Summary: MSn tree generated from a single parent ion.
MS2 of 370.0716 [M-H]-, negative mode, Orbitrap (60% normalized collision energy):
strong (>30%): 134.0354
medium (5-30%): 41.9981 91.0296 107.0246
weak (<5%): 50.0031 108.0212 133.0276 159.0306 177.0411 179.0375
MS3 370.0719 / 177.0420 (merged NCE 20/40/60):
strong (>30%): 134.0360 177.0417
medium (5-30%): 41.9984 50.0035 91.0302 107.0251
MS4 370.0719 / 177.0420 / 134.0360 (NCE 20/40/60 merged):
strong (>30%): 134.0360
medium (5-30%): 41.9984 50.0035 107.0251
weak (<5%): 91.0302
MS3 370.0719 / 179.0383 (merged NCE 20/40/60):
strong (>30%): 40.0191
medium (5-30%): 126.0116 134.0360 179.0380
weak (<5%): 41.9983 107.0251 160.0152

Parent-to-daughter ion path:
C17H13ClN5O3-, minus C10H8ClNO gives C7H5N4O2-, minus CHNO gives C6H4N3O-
C17H13ClN5O3-, minus C8H5N3O3 gives C9H8ClN2-
Molecular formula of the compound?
C17H14ClN5O3
Assigned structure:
O=C(NC1CCN(c2cccc(Cl)c2)C1=O)c1ccc2[nH]c(=O)[nH]c2n1
